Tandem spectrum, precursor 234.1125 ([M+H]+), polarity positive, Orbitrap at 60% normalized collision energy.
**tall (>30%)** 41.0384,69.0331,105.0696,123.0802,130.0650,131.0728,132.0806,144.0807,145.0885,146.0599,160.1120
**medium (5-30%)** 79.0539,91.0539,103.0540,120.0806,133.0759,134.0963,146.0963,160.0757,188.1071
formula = C13H15NO3
smiles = Cc1cc(N2CCC(C(=O)O)C2=O)ccc1C
